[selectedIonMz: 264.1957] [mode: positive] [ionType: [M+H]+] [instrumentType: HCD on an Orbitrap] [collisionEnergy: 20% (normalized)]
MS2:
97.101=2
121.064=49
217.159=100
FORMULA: C16H25NO2
FRAGMENTS: 217.159 C15H21O+; 121.064 C8H9O+
RDBE: 5
SMILES: NCCC(O)c1cccc(OCC2CCCCC2)c1
NAME: Emixustat
